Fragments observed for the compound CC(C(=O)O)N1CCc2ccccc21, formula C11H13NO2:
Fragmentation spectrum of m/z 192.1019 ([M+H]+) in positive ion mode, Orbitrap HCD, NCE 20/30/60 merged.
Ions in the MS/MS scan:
M/Z  abundance
119.073  999
118.065  836
146.096  331
192.102  287
91.054  31
131.073  24
